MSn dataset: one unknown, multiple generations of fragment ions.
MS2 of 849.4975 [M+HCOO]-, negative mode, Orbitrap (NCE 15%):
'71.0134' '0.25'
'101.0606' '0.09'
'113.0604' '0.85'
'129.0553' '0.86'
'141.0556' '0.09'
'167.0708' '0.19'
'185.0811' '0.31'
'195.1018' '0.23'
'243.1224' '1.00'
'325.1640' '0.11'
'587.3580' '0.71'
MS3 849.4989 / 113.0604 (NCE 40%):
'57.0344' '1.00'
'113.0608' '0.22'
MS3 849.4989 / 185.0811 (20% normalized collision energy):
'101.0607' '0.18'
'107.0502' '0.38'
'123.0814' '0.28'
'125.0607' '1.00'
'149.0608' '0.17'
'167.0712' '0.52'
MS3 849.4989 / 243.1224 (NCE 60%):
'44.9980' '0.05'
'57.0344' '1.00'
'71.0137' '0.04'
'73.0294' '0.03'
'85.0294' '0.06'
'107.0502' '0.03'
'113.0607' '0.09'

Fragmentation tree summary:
C46H73O14-, minus C40H64O12 gives C6H9O2-
C46H73O14-, minus C37H60O10 gives C9H13O4-
Formula: C45H72O12
Smiles: CCC1C=CC=CCC(C)C(O)C(C)(O)C(=O)C(C)C(O)C(C)C(=O)C(C)C(O)C(C)C=CC(=O)OC2C(C)C(CC1)OC1(OC(CC(C)O)C(C)CC1=O)C2C
Name: Oligomycin B
Main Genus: Streptomyces
